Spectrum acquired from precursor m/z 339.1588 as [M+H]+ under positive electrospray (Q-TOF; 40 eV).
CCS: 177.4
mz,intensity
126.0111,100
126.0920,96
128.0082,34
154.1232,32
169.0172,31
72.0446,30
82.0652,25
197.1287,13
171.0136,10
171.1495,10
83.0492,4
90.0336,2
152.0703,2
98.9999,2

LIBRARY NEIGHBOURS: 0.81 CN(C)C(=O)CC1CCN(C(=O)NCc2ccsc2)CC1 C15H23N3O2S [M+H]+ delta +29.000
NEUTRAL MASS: 338.1510
FORMULA: C16H23ClN4O2
FRAGMENTS: 197.1287 C10H17N2O2+; 171.1495 C9H19N2O+; 169.0172 C7H6ClN2O+; 154.1232 C9H16NO+; 126.0920 C7H12NO+; 126.0111 C6H5ClN+; 82.0652 C5H8N+; 72.0446 C3H6NO+
GROUPS: amide, urea, pyridine, piperidine, aryl chloride
SMILES: CN(C)C(=O)CC1CCN(C(=O)NCc2ccc(Cl)cn2)CC1
